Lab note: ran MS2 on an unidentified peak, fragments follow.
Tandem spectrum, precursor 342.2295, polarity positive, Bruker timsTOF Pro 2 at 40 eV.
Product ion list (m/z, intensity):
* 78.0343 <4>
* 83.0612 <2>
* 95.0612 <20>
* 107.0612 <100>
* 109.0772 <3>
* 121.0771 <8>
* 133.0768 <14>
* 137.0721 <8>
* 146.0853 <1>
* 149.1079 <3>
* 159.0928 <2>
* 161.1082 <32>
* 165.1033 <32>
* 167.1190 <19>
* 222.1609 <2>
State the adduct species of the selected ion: [M+H]+
Monoisotopic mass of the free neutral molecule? 341.2216
Ion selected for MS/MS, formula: C19H28N5O+
Which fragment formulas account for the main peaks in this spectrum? 165.1033 C9H13N2O+; 161.1082 C10H13N2+; 107.0612 C6H7N2+
Identify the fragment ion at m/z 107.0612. C6H7N2+
Fragment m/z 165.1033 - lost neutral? C10H15N3
Anyone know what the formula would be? C19H27N5O
Ring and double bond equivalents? 9
Anyone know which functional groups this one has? secondary amine; pyridine; piperidine; pyrazole
Assigned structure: Cn1cc(C2OCCCC2NC2CCN(c3ccccn3)CC2)cn1
